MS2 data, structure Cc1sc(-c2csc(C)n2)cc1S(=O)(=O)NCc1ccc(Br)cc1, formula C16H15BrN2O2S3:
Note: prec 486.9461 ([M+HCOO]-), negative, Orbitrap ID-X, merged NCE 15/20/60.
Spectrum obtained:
63.9618 ... 82 (O2S-)
64.9696 ... 999 (HO2S-)
78.9182 ... 24 (Br-)
152.9830 ... 24
194.0095 ... 183 (C9H8NS2-)
245.9226 ... 28 (C7H5BrNO2S-)
440.9409 ... 471 (C16H14BrN2O2S3-)
